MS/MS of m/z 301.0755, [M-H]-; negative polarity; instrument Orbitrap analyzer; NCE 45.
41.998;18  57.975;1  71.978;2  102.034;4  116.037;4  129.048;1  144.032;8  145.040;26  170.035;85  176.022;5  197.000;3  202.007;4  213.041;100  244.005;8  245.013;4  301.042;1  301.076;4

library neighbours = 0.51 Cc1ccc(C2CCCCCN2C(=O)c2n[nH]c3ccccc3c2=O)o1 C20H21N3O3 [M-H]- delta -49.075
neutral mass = 302.0837
candidate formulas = C11H18ClF3N2S (-1.2 ppm), C14H14N4O2S (-3.2 ppm), C14H11F5N2 (-4.8 ppm); 25 CHNOPSFCl formulas within 5 ppm
formula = C14H14N4O2S
rdbe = 10
smiles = CCCCSc1nc(=O)c2nc3ccccc3c(=O)n2[nH]1
